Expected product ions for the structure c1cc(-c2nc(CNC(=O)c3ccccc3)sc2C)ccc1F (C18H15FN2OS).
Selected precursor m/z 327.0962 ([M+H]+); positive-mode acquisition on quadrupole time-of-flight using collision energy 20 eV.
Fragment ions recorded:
# 30-100%
105.034 206.044 327.097
# 5-30%
208.041
